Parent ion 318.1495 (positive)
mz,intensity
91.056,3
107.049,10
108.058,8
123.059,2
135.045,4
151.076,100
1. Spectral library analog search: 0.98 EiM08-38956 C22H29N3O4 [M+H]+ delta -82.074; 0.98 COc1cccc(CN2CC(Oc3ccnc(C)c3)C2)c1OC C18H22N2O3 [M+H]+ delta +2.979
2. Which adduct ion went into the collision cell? [M+H]+
3. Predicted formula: C18H20FNO3
4. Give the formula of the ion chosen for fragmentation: C18H21FNO3+
5. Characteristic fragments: 107.049 = hydroxybenzyl
6. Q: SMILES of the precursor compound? COc1ccc(CNC(=O)CCc2ccccc2F)cc1OC
7. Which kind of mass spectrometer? Bruker timsTOF Pro 2
8. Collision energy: 40 eV
9. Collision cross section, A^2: 173.7
